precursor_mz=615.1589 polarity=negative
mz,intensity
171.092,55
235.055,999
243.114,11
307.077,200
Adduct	[2M-H]-
Formula	C14H16N2O4S
Rdbe	8
Smiles	Cc1ccc2cccnc2c1S(=O)(=O)N(C)CCC(=O)O
Instrument	Bruker timsTOF Pro 2
Collision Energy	40 eV
Ccs	222.2
